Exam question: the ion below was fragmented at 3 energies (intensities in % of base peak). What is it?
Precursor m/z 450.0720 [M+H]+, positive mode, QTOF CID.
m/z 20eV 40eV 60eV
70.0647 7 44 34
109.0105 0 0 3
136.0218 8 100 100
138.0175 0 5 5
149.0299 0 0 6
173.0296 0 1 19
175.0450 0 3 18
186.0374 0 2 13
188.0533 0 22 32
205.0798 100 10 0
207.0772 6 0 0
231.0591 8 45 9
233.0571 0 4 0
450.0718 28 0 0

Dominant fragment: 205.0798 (C11H13N2S+) at low energy, 136.0218 (C7H6NS+) at high energy.
Elemental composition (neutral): C20H20ClN3O3S2. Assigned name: 2-(1,3-benzothiazol-2-yl)-N-[(3-chloro-4-methanesulfonylphenyl)methyl]pyrrolidine-1-carboxamide. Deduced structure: CS(=O)(=O)c1ccc(CNC(=O)N2CCCC2c2nc3ccccc3s2)cc1Cl.
